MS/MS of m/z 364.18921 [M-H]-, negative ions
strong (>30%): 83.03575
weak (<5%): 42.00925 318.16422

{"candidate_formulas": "C19H23N7O (+0.2 ppm), C19H31N3S2 (+1.5 ppm), C18H27N3O5 (+3.9 ppm), C16H29F2N3O2S (+4.5 ppm); 21 CHNOPSFCl formulas within 5 ppm", "formula": "C19H23N7O", "smiles": "Cc1nnnn1C(Cc1ccccc1)C(=O)NCc1cccc(N(C)C)n1", "instrument": "Orbitrap ID-X", "collision_energy": "20% (normalized)"}
